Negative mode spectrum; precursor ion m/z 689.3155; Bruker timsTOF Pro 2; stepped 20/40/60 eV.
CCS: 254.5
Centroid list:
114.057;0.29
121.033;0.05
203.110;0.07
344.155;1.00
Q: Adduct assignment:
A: [2M-H]-
Q: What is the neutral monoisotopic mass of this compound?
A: 345.1610
Q: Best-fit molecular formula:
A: C16H27NO5S
Q: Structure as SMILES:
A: CC(C)C(C(=O)N1CCC(C(=O)O)C1)S(=O)(=O)C1CCCCC1
